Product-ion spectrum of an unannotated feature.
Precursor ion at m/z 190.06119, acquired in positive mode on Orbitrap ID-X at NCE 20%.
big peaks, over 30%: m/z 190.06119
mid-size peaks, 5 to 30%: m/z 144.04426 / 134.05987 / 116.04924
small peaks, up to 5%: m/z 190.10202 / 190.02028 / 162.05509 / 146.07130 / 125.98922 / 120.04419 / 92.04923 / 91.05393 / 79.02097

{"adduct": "[M+H]+", "neutral_losses": "CO2 (carbon dioxide) to 146.07130", "formula": "C9H7N3O2", "groups": "carboxylic acid, benzene ring", "smiles": "O=C(O)c1ccccc1-n1ccnn1", "name": "2-(1H-1,2,3-TRIAZOL-1-YL)BENZOIC ACID"}
